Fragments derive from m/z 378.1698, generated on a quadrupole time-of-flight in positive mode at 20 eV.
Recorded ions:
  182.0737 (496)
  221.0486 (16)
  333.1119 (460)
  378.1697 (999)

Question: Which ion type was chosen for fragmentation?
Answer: [M+H]+
Question: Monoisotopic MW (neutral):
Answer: 377.1619
Question: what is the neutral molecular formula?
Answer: C18H24ClN5O2
Question: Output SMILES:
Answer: C1(n2cc(C(=O)NC(CN(C)C)c3ccc(Cl)cc3)nn2)CCOCC1
